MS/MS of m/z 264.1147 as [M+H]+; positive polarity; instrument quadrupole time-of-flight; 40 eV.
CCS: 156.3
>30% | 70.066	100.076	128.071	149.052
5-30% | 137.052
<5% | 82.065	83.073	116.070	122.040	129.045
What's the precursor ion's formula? C13H15FN3O2+
Determine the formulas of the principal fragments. 149.052 C8H6FN2+; 137.052 C7H6FN2+; 128.071 C6H10NO2+; 100.076 C5H10NO+; 70.066 C4H8N+
The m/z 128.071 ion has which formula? C6H10NO2+
Give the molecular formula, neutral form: C13H14FN3O2
Degree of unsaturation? 8
Putative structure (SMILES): O=C(O)C1CCCN1Cc1nc2c(F)cccc2[nH]1
Compound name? 1-[(4-fluoro-1H-1,3-benzodiazol-2-yl)methyl]pyrrolidine-2-carboxylic acid
